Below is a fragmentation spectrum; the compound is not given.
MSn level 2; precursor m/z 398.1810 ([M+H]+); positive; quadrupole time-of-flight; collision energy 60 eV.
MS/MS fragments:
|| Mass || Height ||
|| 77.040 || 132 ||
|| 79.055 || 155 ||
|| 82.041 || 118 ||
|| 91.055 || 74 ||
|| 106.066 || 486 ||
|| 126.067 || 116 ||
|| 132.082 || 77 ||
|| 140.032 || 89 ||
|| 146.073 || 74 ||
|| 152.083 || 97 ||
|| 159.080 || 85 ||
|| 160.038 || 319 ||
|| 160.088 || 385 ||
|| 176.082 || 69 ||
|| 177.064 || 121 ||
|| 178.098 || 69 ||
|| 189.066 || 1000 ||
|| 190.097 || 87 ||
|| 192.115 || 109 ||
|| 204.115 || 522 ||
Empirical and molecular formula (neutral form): C18H22F3N5O2. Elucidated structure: Cc1cc(C(F)(F)F)cc(NCC2CC(c3nnc4n3CCOC4)CC2O)n1.
